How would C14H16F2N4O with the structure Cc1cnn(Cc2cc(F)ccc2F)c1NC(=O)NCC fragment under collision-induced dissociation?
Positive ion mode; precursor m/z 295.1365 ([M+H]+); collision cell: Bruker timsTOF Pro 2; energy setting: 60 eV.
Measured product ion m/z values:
strong (>30%): 127.0358
medium (5-30%): 101.0201 107.0296 96.0562
weak (<5%): 77.0386
